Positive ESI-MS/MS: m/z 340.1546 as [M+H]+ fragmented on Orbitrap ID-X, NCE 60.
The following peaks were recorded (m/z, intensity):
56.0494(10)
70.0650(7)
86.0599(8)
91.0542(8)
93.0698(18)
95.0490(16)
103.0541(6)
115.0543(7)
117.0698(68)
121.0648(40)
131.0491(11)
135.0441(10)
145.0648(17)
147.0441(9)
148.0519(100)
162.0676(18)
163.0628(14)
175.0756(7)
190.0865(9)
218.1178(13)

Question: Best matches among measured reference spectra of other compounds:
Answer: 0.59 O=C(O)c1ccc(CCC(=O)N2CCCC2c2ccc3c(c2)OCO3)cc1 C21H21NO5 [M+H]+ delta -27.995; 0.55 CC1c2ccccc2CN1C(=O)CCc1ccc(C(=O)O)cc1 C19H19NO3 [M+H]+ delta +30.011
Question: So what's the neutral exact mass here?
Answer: 339.1471
Question: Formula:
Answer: C20H21NO4
Question: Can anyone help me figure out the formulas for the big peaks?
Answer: 148.0519 C9H8O2+; 121.0648 C8H9O+; 117.0698 C9H9+
Question: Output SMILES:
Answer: CC(Oc1ccccc1)C(=O)N1CCC(c2ccc3c(c2)OCO3)C1
